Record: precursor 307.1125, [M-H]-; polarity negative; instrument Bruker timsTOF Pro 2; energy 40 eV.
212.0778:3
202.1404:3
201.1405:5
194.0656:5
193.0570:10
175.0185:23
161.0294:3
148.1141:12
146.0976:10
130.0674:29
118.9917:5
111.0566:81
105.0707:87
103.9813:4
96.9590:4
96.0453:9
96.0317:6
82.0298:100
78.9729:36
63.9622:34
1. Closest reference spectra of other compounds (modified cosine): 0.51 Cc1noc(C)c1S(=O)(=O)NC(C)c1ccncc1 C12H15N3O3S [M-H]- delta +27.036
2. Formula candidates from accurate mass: C15H20N2O3S (+1.0 ppm), C16H13FN6 (+3.9 ppm), C14H25ClO3S (-4.9 ppm), C11H19F2N4O2P (-5.2 ppm), C11H22ClN4O2P (+9.4 ppm); 43 CHNOPSFCl formulas within 10 ppm
3. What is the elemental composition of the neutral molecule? C15H20N2O3S
4. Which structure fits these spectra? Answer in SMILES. Cc1cc(CS(=O)(=O)NC(C)c2c(C)cccc2C)no1
